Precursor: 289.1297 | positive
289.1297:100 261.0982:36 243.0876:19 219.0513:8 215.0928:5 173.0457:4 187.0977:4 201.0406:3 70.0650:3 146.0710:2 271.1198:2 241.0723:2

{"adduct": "[M+H]+", "formula": "C14H16N4O3", "fragments": "261.0982 C12H13N4O3+, 243.0876 C12H11N4O2+, 219.0513 C9H7N4O3+, 215.0928 C11H11N4O+, 187.0977 C10H11N4+, 173.0457 C8H5N4O+", "neutral_losses": "C2H4 (ethylene) to 261.0982", "rdbe": "9", "class": "Organoheterocyclic compounds > Pyridopyrimidines", "smiles": "CCn1cc(C(=O)O)c(=O)c2cnc(N3CCCC3)nc21", "name": "piromidic acid", "instrument": "Orbitrap ID-X", "collision_energy": "merged NCE 20/60"}
